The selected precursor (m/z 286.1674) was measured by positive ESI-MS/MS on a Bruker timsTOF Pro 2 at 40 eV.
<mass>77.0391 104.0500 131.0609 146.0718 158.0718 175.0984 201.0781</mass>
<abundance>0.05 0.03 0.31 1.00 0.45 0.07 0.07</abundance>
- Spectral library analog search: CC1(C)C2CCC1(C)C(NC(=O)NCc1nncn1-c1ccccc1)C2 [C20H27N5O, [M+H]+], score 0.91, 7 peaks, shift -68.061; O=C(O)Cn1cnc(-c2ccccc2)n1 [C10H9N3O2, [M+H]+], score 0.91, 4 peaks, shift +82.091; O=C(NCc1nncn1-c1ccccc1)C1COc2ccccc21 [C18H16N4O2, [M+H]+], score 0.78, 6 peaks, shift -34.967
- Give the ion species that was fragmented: [M+H]+
- Assigned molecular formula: C15H19N5O
- Precursor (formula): C15H20N5O+
- Proposed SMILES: O=C(NCc1nncn1-c1ccccc1)NCC1CCC1
- Name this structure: 3-(cyclobutylmethyl)-1-[(4-phenyl-4H-1,2,4-triazol-3-yl)methyl]urea
